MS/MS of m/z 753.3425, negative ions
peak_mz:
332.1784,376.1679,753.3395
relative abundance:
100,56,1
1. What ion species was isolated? [2M-H]-
2. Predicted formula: C19H24FN3O4
3. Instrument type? Bruker timsTOF Pro 2
4. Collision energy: 20 eV
5. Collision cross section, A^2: 267.2
